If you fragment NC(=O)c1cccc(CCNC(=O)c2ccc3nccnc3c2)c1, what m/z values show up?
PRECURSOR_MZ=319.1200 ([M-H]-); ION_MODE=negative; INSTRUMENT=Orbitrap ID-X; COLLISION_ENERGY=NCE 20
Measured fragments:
tall [30-100%] | 319.1195 [C18H15N4O2-]
medium [5-30%] | 189.0662 [C10H9N2O2-], 172.0510 [C9H6N3O-]
short [0-5%] | 134.0605 [C8H8NO-], 41.9981 [CNO-], 185.0588 [C10H7N3O-]
